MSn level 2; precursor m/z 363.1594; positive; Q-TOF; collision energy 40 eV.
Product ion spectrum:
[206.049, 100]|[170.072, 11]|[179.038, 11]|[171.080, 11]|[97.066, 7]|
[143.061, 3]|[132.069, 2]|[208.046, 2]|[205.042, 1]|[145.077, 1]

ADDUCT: [M+H]+
FORMULA: C18H23ClN4O2
SMILES: Cc1ccc(CNC(=O)CCC2CCCOC2)c(-n2cc(Cl)cn2)n1
NAME: N-{[2-(4-chloro-1H-pyrazol-1-yl)-6-methylpyridin-3-yl]methyl}-3-(oxan-3-yl)propanamide
